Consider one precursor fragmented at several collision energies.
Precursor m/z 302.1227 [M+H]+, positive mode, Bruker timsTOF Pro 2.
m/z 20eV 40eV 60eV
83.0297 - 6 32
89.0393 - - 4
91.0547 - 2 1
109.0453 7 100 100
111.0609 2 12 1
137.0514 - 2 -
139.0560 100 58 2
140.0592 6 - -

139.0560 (C8H8FO+) is most intense at low collision energy but is overtaken by 109.0453 (C7H6F+) at high collision energy.
- Which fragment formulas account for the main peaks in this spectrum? 139.0560 C8H8FO+, 111.0609 C7H8F+, 109.0453 C7H6F+, 83.0297 C5H4F+
- Formula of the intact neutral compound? C14H20FNO3S
- Known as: 2-[(5-fluoro-2-methoxyphenyl)methanesulfinyl]-N-(2-methylpropyl)acetamide
- Compound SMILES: COc1ccc(F)cc1CS(=O)CC(=O)NCC(C)C
